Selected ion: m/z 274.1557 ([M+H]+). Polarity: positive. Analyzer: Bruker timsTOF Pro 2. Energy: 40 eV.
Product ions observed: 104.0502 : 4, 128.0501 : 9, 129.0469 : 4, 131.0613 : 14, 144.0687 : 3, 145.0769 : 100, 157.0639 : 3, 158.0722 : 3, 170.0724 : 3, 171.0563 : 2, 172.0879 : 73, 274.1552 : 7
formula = C15H19N3O2
smiles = COCCC1COCCN1c1ncnc2ccccc12
